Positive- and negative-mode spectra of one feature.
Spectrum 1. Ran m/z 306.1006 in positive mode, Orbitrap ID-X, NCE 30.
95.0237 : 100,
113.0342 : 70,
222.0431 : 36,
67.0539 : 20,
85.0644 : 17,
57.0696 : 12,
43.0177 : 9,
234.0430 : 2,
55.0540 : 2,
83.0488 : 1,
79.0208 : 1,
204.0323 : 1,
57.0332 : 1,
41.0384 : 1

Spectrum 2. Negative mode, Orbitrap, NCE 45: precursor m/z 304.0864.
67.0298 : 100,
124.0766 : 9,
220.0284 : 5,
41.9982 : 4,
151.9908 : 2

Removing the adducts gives 305.0933 from 306.1006 as [M+H]+; 305.0937 from 304.0864 as [M-H]-.
formula: C15H16ClN3O2
fragments: from the [M+H]+ precursor, 222.0431 C10H9ClN3O+; 95.0237 C4H3N2O+; 85.0644 C5H9O+; 67.0539 C5H7+; 57.0696 C4H9+
smiles: O1CCC(n2nccc2C(=O)Nc2cccc(Cl)c2)CC1
